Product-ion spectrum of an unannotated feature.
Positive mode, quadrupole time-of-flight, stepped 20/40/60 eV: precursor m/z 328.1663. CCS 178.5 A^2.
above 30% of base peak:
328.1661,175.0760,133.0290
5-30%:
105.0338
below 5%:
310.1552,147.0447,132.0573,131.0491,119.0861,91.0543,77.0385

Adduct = [M+H]+
Formula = C18H21N3O3
Smiles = N(C(=O)c1cccc2c1OCC2(C)C)C1CC(O)C1n1cccn1
